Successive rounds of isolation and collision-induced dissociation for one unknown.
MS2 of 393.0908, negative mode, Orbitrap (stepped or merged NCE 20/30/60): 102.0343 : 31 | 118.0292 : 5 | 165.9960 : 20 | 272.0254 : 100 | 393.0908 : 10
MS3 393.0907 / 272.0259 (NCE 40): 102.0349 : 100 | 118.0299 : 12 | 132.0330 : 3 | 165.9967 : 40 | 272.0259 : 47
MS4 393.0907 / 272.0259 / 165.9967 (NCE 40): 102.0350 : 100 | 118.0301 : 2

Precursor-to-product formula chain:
C21H17N2O4S-, minus C8H9O gives C13H8N2O3S-, minus C6H4NO gives C7H4NO2S-
1. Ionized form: [M-H]-
2. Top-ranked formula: C21H18N2O4S
3. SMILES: COc1ccc(CN(C2=NS(=O)(=O)c3ccccc32)c2ccc(O)cc2)cc1
